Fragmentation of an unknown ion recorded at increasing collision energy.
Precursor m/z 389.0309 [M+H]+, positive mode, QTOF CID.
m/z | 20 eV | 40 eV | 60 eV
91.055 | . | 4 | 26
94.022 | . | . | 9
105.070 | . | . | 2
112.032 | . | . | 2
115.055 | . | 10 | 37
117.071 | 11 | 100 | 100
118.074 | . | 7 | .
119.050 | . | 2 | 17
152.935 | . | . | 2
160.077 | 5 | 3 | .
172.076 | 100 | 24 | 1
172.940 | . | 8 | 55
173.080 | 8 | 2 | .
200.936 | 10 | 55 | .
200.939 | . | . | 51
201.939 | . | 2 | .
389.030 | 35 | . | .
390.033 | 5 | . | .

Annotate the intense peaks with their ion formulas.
200.936 C7H3BrFO+; 172.940 C6H3BrF+
Determine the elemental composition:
C18H14BrFN2O2
Tentative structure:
Cc1ccc(-c2cnc(CNC(=O)c3cc(F)ccc3Br)o2)cc1
